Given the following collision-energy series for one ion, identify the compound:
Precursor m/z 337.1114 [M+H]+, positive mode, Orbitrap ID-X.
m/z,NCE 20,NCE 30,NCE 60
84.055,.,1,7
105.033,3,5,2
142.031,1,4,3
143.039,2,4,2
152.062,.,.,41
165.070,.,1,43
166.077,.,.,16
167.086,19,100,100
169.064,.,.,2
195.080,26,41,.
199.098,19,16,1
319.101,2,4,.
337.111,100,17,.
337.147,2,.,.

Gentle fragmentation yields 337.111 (C18H17N4OS+) as the main ion, while stronger fragmentation makes 167.086 (C13H11+) the main ion.
- Top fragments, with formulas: 195.080 C14H11O+, 167.086 C13H11+, 166.077 C13H10+, 165.070 C13H9+
- What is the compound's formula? C18H16N4OS
- Inferred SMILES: Nc1cc(N)nc(SC(C(=O)c2ccccc2)c2ccccc2)n1
